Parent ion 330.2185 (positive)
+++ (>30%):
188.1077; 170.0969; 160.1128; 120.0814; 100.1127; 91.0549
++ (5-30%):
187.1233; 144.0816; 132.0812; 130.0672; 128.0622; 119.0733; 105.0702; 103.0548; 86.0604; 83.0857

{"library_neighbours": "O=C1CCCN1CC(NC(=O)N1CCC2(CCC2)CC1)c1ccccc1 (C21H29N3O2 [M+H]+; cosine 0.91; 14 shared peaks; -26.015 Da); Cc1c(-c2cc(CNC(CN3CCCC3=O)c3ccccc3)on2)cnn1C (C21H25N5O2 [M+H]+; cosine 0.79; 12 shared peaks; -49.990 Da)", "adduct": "[M+H]+", "formula": "C19H27N3O2", "fragments": "188.1077 C12H14NO+, 170.0969 C12H12N+, 120.0814 C8H10N+, 100.1127 C6H14N+, 91.0549 C7H7+", "smiles": "CC1CCCN(C(=O)NC(CN2CCCC2=O)c2ccccc2)C1", "instrument": "Bruker timsTOF Pro 2", "collision_energy": "60 eV", "ccs": "181.5"}
